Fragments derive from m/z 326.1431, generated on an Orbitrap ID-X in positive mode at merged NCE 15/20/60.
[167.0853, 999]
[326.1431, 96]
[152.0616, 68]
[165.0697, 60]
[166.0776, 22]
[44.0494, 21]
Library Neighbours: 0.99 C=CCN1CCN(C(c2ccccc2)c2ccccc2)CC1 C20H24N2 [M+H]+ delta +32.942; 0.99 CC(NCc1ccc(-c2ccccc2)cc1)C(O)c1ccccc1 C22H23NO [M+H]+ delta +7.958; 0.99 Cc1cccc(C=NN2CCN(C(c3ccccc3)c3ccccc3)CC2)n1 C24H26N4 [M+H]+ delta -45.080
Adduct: [M+H]+
Formula: C17H19N5S
Smiles: Cn1nnnc1SCCNCc1ccc(-c2ccccc2)cc1
